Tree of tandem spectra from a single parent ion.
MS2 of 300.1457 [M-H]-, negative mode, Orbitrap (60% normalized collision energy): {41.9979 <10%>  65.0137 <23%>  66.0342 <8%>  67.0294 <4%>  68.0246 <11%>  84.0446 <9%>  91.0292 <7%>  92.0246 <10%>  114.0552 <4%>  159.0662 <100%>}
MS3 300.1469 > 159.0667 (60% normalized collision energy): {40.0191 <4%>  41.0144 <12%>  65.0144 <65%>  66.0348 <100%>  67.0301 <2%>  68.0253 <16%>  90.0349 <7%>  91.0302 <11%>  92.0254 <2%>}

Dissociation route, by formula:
C15H18N5O2- -(C7H11NO2)-> C8H7N4-
1. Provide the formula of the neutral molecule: C15H19N5O2
2. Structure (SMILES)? c1(-n2cccc2)cc(NCCNC(=O)C2CCCO2)ncn1
